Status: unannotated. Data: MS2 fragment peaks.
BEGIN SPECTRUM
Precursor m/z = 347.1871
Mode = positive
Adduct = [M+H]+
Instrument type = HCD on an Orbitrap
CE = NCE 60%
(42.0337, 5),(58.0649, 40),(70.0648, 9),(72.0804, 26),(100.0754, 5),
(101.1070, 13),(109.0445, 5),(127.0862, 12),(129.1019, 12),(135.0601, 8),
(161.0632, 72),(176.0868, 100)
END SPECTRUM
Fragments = 176.0868 C11H11FN+, 161.0632 C10H8FN+, 58.0649 C3H8N+
Diagnostic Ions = 109.0445 = fluorobenzyl
Formula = C18H23FN4O2
Rdbe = 9
Smiles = CC1CN(C(=O)NCCc2cn(C)c3cc(F)ccc23)CC(=O)N1C
